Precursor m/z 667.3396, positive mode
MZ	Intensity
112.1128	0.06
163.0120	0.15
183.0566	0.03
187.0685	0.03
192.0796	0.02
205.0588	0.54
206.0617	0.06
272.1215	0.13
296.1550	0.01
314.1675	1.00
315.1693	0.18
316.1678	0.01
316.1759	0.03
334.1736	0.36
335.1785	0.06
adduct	[2M+H]+
neutral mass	333.1664
formula	C15H22F3N3O2
smiles	C(O)C1(C)CCN(C(=O)c2cnn(C(C)C)c2C(F)(F)F)CC1
name	{4-methyl-1-[1-(propan-2-yl)-5-(trifluoromethyl)-1H-pyrazole-4-carbonyl]piperidin-4-yl}methanol
instrument	Bruker timsTOF Pro 2
collision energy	60 eV
ccs	254.6
